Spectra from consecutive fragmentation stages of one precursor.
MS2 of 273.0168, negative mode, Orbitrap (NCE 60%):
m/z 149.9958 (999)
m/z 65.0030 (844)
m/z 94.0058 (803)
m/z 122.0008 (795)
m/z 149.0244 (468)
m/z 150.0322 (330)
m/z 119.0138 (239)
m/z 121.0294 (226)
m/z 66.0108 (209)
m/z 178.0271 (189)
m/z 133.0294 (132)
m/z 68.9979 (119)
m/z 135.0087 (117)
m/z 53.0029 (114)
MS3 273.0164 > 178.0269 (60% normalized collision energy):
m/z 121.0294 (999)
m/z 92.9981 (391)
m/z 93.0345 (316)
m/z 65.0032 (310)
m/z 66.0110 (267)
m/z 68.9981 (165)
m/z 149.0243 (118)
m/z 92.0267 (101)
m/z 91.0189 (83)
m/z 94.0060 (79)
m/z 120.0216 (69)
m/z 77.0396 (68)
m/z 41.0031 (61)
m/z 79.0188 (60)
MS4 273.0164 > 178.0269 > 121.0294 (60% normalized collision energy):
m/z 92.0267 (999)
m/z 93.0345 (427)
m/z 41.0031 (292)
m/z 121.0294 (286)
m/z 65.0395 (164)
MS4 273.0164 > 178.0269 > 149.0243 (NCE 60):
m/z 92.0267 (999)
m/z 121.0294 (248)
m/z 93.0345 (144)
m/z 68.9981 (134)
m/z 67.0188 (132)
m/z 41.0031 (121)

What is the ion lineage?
C11H10ClO6- -(C2H4ClO2)-> C9H6O4- -(C2HO2)-> C7H5O2-
C11H10ClO6- -(C2H4ClO2)-> C9H6O4- -(CHO)-> C8H5O3-
- Adduct: [M-H]-
- Composition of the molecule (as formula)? C11H11ClO6
- Enter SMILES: c1(Cl)c(O)c(OC)c(O)c2c1C(O)C(C)OC2=O
- Name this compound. 5-chloro-4,6,8-trihydroxy-7-methoxy-3-methyl-3,4-dihydroisochromen-1-one
